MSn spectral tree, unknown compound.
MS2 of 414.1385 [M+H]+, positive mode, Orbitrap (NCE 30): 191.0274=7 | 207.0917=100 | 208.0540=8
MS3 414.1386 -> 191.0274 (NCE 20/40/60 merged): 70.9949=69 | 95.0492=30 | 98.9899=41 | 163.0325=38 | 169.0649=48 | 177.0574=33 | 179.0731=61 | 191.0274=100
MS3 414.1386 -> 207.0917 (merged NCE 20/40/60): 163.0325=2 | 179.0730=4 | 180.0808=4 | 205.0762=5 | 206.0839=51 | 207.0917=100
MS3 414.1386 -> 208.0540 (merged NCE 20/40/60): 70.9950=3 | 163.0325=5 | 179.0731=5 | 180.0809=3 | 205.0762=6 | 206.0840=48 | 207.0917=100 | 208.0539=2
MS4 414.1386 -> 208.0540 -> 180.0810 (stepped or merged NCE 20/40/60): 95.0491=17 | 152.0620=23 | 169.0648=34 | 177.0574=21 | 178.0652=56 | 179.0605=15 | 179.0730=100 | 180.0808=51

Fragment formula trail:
C23H20N5OS+ -(C14H13N3)-> C9H7N2OS+
C23H20N5OS+ -(C9H9N3OS)-> C14H11N2+
C23H20N5OS+ -(C14H10N2)-> C9H10N3OS+
Formula	C23H19N5OS
Smiles	O=C(Cc1csc(-n2cccc2)n1)NC(c1ccccc1)c1nc2ccccc2[nH]1
